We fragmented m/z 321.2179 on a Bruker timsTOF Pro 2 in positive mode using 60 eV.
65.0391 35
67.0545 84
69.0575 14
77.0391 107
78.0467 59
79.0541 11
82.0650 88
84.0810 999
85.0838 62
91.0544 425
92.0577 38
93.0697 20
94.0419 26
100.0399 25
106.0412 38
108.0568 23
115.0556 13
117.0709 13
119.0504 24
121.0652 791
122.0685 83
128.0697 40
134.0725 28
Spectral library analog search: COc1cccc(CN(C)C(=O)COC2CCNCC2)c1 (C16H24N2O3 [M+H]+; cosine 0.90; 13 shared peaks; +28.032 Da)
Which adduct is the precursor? [M+H]+
What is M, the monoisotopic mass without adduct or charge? 320.2100
Candidate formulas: C18H28N2O3 (+2.0 ppm), C13H29ClN6O (+4.6 ppm), C12H29N6O2P (+5.2 ppm), C18H31ClF2 (+7.5 ppm), C15H32N2O3S (-8.6 ppm); 15 CHNOPSFCl formulas within 10 ppm
What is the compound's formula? C18H28N2O3
Give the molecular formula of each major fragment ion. 121.0652 C8H9O+; 91.0544 C7H7+; 84.0810 C5H10N+
List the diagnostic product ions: 91.0544 = benzyl/tropylium; 84.0810 = tetrahydropyridinium (piperidine type); 77.0391 = phenyl
SMILES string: CCOC1CCN(C(=O)NC(C)Cc2cccc(OC)c2)CC1
